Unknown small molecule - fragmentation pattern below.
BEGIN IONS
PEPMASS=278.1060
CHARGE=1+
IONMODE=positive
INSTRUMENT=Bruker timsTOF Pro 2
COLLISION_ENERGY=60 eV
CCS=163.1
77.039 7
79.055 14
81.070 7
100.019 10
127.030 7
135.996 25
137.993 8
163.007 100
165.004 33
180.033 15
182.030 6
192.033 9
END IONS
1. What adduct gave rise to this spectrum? [M+H]+
2. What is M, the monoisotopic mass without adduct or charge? 277.0982
3. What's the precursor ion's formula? C14H17ClN3O+
4. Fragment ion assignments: 192.033 C9H7ClN3+; 180.033 C8H7ClN3+; 163.007 C8H4ClN2+; 79.055 C6H7+; 77.039 C6H5+
5. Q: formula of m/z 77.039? C6H5+
6. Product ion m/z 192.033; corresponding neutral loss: C5H10O
7. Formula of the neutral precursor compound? C14H16ClN3O
8. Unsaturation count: 8
9. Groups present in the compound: alcohol; aniline nitrogen; pyridine; aryl chloride
10. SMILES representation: c1(Cl)cnc2nc(NCC3CCCC3O)ccc2c1
